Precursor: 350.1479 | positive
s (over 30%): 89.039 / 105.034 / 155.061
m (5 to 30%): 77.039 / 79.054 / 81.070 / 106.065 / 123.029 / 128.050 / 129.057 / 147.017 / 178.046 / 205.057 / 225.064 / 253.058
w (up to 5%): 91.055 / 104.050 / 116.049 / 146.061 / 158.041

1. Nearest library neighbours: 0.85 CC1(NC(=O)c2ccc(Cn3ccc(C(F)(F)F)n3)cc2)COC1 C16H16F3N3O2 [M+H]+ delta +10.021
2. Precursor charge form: [M+H]+
3. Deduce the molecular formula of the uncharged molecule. C18H18F3N3O
4. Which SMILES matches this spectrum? CC12CC(CN1C(=O)c1ccc(Cn3ccc(C(F)(F)F)n3)cc1)C2
5. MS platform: Bruker timsTOF Pro 2
6. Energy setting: 60 eV
7. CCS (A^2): 184.8
